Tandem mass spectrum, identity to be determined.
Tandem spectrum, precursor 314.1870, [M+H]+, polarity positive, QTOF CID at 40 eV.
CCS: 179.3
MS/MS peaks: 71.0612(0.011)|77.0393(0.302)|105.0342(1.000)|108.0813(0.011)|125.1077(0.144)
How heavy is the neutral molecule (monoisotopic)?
313.1790
What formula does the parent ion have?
C18H24N3O2+
MS2 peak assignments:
125.1077 C7H13N2+, 105.0342 C7H5O+, 77.0393 C6H5+
The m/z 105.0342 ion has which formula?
C7H5O+
Assign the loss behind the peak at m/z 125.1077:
C11H11NO2
Any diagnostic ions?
105.0342 = benzoyl; 77.0393 = phenyl
Molecular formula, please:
C18H23N3O2
IHD?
9
Functional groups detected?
amide, benzene ring
Report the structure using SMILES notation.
O=C(NCCCc1nc(C2CCCCC2)no1)c1ccccc1
Name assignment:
N-[3-(3-cyclohexyl-1,2,4-oxadiazol-5-yl)propyl]benzamide
